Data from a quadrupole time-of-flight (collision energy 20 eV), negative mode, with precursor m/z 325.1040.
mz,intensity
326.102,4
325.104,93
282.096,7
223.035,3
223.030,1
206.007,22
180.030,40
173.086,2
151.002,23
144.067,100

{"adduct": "[M-H]-", "candidate_formulas": "C9H19ClN6O5 (+2.2 ppm), C15H19FN2O3S (+3.8 ppm), C12H24Cl2N4S (+4.3 ppm), C10H22N4O4S2 (+9.3 ppm); 66 CHNOPSFCl formulas within 10 ppm", "formula": "C15H19FN2O3S", "smiles": "COCCC(CO)NC(=O)NCc1cc2cc(F)ccc2s1"}
